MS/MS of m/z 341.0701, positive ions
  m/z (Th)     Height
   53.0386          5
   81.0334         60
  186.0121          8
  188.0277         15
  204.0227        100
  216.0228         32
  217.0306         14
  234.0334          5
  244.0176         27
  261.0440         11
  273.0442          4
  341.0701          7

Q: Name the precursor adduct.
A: [M+H]+
Q: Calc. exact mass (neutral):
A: 340.0630
Q: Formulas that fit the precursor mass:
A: C16H12N4O3S (-0.6 ppm), C14H14FN2O5P (+1.1 ppm), C10H13N8O2PS (+2.5 ppm), C13H19ClFO5P (-4.2 ppm), C11H7F3N8O2 (-4.7 ppm); 56 CHNOPSFCl formulas within 5 ppm
Q: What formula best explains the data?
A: C16H12N4O3S
Q: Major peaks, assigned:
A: 261.0440 C11H9N4O2S+; 244.0176 C11H6N3O2S+; 216.0228 C10H6N3OS+; 204.0227 C9H6N3OS+; 188.0277 C9H6N3S+; 186.0121 C9H4N3S+; 81.0334 C5H5O+; 53.0386 C4H5+
Q: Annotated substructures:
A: amide, pyridine, furan, thiophene, pyrimidine
Q: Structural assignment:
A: O=C(Cn1cnc2c(sc3ncccc32)c1=O)NCc1ccco1
Q: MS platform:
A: Orbitrap ID-X
Q: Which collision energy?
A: NCE 45%
